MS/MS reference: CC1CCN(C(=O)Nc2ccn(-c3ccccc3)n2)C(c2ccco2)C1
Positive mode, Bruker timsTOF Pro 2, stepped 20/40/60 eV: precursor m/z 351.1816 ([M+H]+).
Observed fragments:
77.0387; 10 / 79.0544; 7 / 81.0336; 21 / 81.0700; 8 / 84.0809; 38 / 91.0545; 11 / 93.0700; 7 / 98.0968; 8
116.0499; 7 / 118.0650; 8 / 131.0859; 6 / 143.0611; 11 / 149.0969; 48 / 160.0877; 22 / 166.1233; 8 / 186.0671; 100
203.0937; 43 / 215.0938; 24 / 269.1403; 24 / 351.1823; 44
Ion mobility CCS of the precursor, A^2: 188.0
